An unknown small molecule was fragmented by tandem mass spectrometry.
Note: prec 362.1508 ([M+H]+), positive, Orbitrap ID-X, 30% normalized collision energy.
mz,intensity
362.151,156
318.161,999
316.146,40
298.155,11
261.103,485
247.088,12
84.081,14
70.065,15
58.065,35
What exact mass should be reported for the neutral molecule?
361.1438
Determine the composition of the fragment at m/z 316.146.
C17H19FN3O2+
Which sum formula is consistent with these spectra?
C18H20FN3O4
What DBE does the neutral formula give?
10
Deduced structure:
CC1COc2c(N3CCN(C)CC3)c(F)cc3c(=O)c(C(=O)O)cn1c23
Identify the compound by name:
Levofloxacin
Organism(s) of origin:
Streptomyces hygroscopicus
